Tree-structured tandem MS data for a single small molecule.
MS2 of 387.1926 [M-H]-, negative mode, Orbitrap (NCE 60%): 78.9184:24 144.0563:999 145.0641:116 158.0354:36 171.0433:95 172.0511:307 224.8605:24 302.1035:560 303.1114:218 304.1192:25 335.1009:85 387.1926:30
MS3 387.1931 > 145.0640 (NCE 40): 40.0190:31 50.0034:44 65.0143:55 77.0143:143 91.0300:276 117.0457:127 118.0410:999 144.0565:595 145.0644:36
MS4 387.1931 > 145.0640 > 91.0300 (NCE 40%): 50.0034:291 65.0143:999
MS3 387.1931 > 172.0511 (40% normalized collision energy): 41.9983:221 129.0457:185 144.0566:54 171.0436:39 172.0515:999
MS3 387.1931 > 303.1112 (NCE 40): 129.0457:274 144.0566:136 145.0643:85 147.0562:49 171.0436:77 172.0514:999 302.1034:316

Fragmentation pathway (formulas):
C22H23N6O- -(C14H16N3O)-> C8H7N3-
C22H23N6O- -(C13H17N3)-> C9H6N3O-
C22H23N6O- -(C5H10N)-> C17H13N5O-
FORMULA	C22H24N6O
SMILES	CC1CCCN1Cc1nc2ccc(NC(=O)c3ccc4c(cnn4C)c3)cc2[nH]1
